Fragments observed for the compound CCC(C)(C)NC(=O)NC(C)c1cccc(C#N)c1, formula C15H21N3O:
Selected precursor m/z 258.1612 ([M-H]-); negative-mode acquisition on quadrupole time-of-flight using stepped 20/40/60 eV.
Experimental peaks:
{"x": [258.1620, 171.0572, 156.0338, 145.0772, 102.0359],
 "rel": [101, 117, 49, 172, 999],
 "ann": ["C15H20N3O-", "C10H7N2O-", "C9H4N2O-", "C9H9N2-", "C7H4N-"]}
